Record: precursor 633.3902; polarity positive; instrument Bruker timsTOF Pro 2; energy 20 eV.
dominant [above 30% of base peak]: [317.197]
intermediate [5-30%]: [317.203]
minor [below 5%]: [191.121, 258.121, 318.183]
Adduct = [2M+H]+
Neutral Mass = 316.1899
Formula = C17H24N4O2
Precursor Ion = C34H49N8O4+
Fragments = 317.197 C17H25N4O2+
Groups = amide; aniline nitrogen; benzene ring
Name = 3-{[(3-butyl-1,2,4-oxadiazol-5-yl)methyl]amino}-N-(propan-2-yl)benzamide
Smiles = CCCCc1noc(CNc2cccc(C(=O)NC(C)C)c2)n1
